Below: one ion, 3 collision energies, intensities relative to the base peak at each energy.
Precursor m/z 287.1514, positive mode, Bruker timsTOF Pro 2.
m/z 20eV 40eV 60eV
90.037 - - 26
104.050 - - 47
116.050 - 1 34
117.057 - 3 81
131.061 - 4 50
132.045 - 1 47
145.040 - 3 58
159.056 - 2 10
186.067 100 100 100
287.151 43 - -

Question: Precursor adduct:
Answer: [M+H]+
Question: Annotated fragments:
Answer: 186.067 C10H8N3O+; 145.040 C8H5N2O+; 132.045 C8H6NO+; 131.061 C8H7N2+; 104.050 C7H6N+
Question: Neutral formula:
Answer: C15H18N4O2
Question: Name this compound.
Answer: N'-[3-(1H-imidazol-1-yl)phenyl]-N-methyl-N-(propan-2-yl)ethanediamide
Question: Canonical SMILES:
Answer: O=C(C(=O)Nc1cccc(-n2ccnc2)c1)N(C)C(C)C
